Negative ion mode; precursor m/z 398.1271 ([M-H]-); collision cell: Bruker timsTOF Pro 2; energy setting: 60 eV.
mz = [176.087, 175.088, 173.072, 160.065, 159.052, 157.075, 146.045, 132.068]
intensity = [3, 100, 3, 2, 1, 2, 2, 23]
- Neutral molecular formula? C21H22ClN3O3
- Structure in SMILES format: CC(=O)NC(CC(=O)Nc1ccc2c(c1)CCN2C(C)=O)c1ccc(Cl)cc1
- Chemical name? N-(1-acetyl-2,3-dihydro-1H-indol-5-yl)-3-(4-chlorophenyl)-3-acetamidopropanamide
